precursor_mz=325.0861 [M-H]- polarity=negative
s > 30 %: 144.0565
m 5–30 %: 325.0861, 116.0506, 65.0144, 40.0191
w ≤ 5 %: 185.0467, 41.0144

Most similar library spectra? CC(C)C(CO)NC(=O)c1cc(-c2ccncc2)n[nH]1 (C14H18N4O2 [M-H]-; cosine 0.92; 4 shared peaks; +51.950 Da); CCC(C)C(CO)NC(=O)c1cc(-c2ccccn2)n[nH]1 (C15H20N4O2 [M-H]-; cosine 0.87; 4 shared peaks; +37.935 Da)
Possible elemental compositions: C17H15ClN4O (-0.2 ppm), C20H16F2S (-2.2 ppm), C14H15F5O3 (-2.3 ppm), C13H16FN4O3P (-3.2 ppm), C14H21ClF2O2S (+4.6 ppm); 37 CHNOPSFCl formulas within 5 ppm
Give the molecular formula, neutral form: C17H15ClN4O
Assign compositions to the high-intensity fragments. 144.0565 C8H6N3-, 116.0506 C8H6N-, 65.0144 C3HN2-, 40.0191 C2H2N-
Propose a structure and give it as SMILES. CC(NC(=O)c1cn[nH]c1-c1cccnc1)c1ccc(Cl)cc1
Which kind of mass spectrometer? Orbitrap ID-X, MSn scans merged into one pseudo-MS2
CE: NCE 20/40/45/60 merged
